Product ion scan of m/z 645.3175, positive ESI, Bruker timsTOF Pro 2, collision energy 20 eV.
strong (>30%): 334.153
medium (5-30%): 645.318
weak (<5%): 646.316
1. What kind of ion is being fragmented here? [2M+Na]+
2. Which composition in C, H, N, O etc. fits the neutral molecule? C18H21N3O2
